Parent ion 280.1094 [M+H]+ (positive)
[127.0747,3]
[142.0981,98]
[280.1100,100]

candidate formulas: C13H14FN3O3 (+0.7 ppm), C8H17N5O4S (+7.2 ppm), C13H14F5N (-9.0 ppm), C11H13F4N3O (+9.5 ppm), C21H13N (-9.6 ppm); 26 CHNOPSFCl formulas within 10 ppm
formula: C13H14FN3O3
name: 2-fluoro-6-hydroxy-N-(5-methoxy-1,3-dimethyl-1H-pyrazol-4-yl)benzamide
smiles: COc1c(NC(=O)c2c(O)cccc2F)c(C)nn1C
instrument: Bruker timsTOF Pro 2
collision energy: 20 eV
ccs: 162.6
